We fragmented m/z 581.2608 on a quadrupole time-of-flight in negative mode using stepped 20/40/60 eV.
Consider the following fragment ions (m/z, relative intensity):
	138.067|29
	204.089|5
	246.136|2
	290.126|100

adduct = [2M-H]-
neutral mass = 291.1331
formula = C13H17N5O3
rdbe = 8
smiles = CCn1cc(C(=O)Nc2ccn(C(C)(C)C(=O)O)n2)cn1
